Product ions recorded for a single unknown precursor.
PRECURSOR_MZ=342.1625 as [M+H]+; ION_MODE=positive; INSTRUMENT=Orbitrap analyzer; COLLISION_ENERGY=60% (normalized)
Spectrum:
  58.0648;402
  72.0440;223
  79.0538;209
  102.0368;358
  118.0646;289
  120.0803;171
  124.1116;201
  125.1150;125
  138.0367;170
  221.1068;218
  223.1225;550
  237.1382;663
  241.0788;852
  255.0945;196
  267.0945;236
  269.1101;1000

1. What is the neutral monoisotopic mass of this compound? 341.1562
2. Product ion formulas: 269.1101 C16H17N2S+, 241.0788 C14H13N2S+, 223.1225 C15H15N2+, 102.0368 C4H8NS+, 58.0648 C3H8N+
3. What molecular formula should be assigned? C19H23N3OS
4. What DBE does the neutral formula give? 10
5. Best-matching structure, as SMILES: c1ccc(C)cc1-c1nc2c(c(SCC(=O)N(C)C)n1)CCCC2
